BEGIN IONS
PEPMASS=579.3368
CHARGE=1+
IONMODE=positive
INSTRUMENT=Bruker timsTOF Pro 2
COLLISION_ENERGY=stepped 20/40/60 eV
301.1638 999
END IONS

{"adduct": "[2M+Na]+", "formula": "C14H22N4O2", "fragments": "301.1638 C14H22N4NaO2+"}
